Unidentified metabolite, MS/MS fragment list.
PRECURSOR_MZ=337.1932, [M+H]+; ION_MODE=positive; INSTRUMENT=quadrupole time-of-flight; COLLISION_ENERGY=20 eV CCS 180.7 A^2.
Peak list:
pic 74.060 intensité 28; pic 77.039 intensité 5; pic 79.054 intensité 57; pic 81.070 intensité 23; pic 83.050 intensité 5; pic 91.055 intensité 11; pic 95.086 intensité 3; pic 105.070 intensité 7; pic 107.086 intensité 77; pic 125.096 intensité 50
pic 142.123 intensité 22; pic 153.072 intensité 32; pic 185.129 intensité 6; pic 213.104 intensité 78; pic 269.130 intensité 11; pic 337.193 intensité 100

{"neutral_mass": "336.1849", "precursor_ion": "C18H26FN2O3+", "fragments": "213.104 C10H14FN2O2+, 107.086 C8H11+, 79.054 C6H7+", "diagnostic_ions": "91.055 = benzyl/tropylium", "formula": "C18H25FN2O3", "rdbe": "7", "groups": "methoxy; urea; benzene ring; aryl fluoride", "smiles": "COc1cc(C(C)NC(=O)NC2CCOC(C3CC3)C2)ccc1F"}
